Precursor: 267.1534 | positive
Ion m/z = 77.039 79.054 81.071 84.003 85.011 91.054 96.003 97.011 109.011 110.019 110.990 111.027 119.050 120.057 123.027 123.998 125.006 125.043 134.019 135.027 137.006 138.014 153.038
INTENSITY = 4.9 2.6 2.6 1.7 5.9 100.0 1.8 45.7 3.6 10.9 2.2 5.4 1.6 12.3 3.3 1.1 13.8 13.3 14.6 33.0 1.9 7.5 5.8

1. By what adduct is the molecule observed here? [M+H]+
2. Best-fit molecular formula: C14H22N2OS
3. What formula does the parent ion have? C14H23N2OS+
4. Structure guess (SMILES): CNCC1CCN(C(=O)c2sccc2C(C)C)C1
5. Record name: methyl({1-[3-(propan-2-yl)thiophene-2-carbonyl]pyrrolidin-3-yl}methyl)amine
6. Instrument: Bruker timsTOF Pro 2
7. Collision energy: 60 eV
8. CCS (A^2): 162.7
